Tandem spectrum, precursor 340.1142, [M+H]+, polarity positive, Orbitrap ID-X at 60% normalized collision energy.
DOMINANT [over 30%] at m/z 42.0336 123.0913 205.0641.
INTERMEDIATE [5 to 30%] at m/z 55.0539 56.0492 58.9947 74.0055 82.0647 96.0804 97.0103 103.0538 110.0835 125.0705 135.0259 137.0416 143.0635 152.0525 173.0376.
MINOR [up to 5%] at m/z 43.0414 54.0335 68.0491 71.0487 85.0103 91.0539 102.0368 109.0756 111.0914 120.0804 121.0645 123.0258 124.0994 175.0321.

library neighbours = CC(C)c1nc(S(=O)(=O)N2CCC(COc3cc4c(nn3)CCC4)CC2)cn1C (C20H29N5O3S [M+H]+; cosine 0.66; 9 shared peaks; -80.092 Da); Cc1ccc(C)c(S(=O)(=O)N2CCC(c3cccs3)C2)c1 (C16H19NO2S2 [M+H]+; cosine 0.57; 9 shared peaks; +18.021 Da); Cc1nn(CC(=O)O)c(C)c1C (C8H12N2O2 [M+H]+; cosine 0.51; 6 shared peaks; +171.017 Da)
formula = C15H21N3O2S2
rdbe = 7
smiles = n1c(S(=O)(=O)N2CCC(c3ccsc3)C2)cn(C)c1C(C)C
